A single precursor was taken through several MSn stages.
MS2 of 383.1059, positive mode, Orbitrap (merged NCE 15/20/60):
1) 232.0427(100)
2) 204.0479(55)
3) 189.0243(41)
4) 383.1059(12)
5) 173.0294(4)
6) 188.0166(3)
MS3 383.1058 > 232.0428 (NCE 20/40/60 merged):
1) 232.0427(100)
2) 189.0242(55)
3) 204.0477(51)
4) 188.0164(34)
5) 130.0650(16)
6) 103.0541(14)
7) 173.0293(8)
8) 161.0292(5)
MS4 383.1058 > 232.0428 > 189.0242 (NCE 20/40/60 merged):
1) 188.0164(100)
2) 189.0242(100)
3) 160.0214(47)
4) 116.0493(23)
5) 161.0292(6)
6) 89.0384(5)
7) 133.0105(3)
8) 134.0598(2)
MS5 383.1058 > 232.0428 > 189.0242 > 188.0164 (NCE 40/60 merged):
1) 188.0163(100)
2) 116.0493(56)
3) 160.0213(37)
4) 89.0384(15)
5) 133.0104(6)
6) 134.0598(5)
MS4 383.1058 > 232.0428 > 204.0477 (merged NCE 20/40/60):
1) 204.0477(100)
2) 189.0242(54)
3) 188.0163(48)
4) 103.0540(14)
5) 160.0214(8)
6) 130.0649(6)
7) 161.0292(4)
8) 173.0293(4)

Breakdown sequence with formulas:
C20H19N2O4S+ -(C8H9NO2)-> C12H10NO2S+ -(C2H3O)-> C10H7NOS+ -(H)-> C10H6NOS+
C20H19N2O4S+ -(C8H9NO2)-> C12H10NO2S+ -(CO)-> C11H10NOS+
Which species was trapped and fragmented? [M+H]+. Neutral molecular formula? C20H18N2O4S. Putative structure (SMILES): COc1cccc2c(SCC(=O)Nc3ccc4c(c3)OCCO4)nccc12.
